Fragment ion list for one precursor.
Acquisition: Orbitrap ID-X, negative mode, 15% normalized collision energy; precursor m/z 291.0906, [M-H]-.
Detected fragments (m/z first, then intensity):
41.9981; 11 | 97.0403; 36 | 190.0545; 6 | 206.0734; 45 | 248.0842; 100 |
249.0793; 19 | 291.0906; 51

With [M-H]- as the ion type, we get M = 291.0906 + 1.0073 = 292.0979.
At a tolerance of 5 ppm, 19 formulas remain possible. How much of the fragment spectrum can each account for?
C15H17ClN2O2 +0.1 ppm, 97%
C14H17N2O3P +0.7 ppm, 97%
C13H13FN4O3 +2.4 ppm, 100%
The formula C13H13FN4O3 best accounts for the observed fragments, at +2.4 ppm and RDBE 9.
What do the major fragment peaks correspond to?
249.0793 C11H10FN4O2-, loss of C2H2O
248.0842 C12H11FN3O2-, loss of isocyanic acid (CHNO)
206.0734 C10H9FN3O-, loss of C3H3NO2
97.0403 C4H5N2O-, loss of C9H7FN2O2
41.9981 CNO-, loss of C12H12FN3O2; cyanate
Here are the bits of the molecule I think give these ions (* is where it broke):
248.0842 *c1cc(NCC(=O)Nc2cc(C)on2)ccc1F
97.0403 *Nc1cc(C)on1
Formula C13H13FN4O3 - structure c1(C)cc(NC(=O)CNc2ccc(F)c(C(N)=O)c2)no1.
